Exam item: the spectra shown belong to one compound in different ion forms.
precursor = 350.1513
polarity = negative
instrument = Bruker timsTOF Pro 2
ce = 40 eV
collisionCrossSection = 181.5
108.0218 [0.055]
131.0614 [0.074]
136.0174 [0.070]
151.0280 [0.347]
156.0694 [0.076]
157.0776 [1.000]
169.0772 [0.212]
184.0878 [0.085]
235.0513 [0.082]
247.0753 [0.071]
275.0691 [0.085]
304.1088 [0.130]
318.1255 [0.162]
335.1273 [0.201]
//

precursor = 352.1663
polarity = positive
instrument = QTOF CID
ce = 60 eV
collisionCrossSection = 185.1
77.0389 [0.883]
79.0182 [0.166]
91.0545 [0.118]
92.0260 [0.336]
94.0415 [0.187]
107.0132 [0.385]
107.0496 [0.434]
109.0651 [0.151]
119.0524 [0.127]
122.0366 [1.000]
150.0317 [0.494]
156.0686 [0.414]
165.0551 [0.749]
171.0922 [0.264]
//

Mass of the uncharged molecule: 351.1586 from 350.1513 as [M-H]-, 351.1590 from 352.1663 as [M+H]+.
{"formula": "C20H21N3O3", "fragments": "from the [M+H]+ precursor, 171.0922 C11H11N2+; 165.0551 C9H9O3+; 156.0686 C10H8N2+; 107.0496 C7H7O+; 77.0389 C6H5+", "smiles": "COc1ccc(OC)c(C(=O)N2CCCC2c2nc3ccccc3[nH]2)c1", "name": "2-[1-(2,5-dimethoxybenzoyl)pyrrolidin-2-yl]-1H-1,3-benzodiazole"}
